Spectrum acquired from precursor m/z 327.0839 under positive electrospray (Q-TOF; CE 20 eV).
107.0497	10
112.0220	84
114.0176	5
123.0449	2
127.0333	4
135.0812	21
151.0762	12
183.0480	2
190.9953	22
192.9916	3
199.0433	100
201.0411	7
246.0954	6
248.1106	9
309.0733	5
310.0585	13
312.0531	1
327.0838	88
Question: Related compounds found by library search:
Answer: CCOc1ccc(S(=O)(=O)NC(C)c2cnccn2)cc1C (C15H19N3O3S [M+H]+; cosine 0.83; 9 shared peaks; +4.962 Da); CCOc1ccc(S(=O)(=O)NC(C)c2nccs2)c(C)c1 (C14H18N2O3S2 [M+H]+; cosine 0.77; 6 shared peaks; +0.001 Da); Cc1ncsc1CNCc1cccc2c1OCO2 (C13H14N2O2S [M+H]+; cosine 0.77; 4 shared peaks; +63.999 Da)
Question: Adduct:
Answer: [M+H]+
Question: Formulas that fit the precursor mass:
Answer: C14H18N2O3S2 (+2.3 ppm), C13H23ClO3S2 (-3.3 ppm), C16H17Cl2FN2 (+4.1 ppm), C16H19ClO3S (+7.0 ppm), C17H12ClFN4 (+9.7 ppm); 82 CHNOPSFCl formulas within 10 ppm
Question: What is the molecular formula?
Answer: C14H18N2O3S2
Question: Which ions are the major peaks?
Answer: 199.0433 C9H11O3S+, 135.0812 C9H11O+, 112.0220 C5H6NS+
Question: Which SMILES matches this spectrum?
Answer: CCOc1ccc(S(=O)(=O)NCc2nc(C)cs2)c(C)c1
